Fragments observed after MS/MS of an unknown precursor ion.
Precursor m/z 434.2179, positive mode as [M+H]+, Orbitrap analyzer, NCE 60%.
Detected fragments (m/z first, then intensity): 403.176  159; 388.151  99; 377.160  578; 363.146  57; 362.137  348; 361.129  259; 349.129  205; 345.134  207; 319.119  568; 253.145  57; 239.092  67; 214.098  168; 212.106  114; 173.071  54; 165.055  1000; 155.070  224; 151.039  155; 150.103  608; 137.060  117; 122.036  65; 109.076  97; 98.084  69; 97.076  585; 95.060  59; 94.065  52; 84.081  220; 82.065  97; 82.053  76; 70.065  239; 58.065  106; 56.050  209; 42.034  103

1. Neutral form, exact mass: 433.2114
2. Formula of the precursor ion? C24H28N5O3+
3. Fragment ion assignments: 165.055 C9H9O3+, 150.103 C8H12N3+, 97.076 C5H9N2+
4. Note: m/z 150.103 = C8H12N3+
5. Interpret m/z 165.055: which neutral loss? C15H19N5
6. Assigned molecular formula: C24H27N5O3
7. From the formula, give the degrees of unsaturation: 14
8. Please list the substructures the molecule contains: amide; methoxy; tertiary amine; aniline nitrogen; benzene ring; piperazine
9. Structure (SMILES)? COc1cc(OC)cc(C(=O)Nc2ccc(-c3ccc(N4CCN(C)CC4)nn3)cc2)c1
